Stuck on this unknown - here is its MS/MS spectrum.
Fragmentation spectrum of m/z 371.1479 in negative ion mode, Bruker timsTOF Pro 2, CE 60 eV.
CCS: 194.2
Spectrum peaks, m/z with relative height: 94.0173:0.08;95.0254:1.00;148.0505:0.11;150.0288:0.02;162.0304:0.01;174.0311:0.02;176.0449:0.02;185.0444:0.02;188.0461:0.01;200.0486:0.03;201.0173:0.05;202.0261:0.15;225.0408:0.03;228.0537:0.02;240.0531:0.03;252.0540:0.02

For [M-H]- the neutral molecule weighs 371.1479 + 1.0073 = 372.1552.
Within 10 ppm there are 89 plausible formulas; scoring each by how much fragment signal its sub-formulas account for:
C17H20N6O4 +1.5 ppm, 98%
C15H22F2N6OS +2.1 ppm, 98%
C12H21ClN10O2 +3.8 ppm, 95%
C15H25FN6S2 -3.9 ppm, 92%
C11H21N10O3P +4.3 ppm, 95%
Tie-break: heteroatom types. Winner C17H20N6O4 (+1.5 ppm, RDBE 11); runner-up C15H22F2N6OS needs more element kinds.
Consistent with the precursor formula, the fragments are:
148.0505 C7H6N3O-, loss of C10H13N3O3
95.0254 C4H3N2O-, loss of C13H16N4O3
Fragment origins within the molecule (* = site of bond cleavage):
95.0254 *c1cc(O)ncn1
What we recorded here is N-[2-(4-acetylpiperazin-1-yl)-6-methoxypyridin-3-yl]-6-hydroxypyrimidine-4-carboxamide, with formula C17H20N6O4 and SMILES COc1ccc(NC(=O)c2cc(O)ncn2)c(N2CCN(C(C)=O)CC2)n1.
